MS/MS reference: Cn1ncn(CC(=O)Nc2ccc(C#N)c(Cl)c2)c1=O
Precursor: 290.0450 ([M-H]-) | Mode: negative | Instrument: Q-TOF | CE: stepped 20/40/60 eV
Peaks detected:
strong (>30%): 151.0072 233.0240 290.0451
medium (5-30%): 115.0306
weak (<5%): 98.0362 176.0027 234.0211
CCS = 165.2
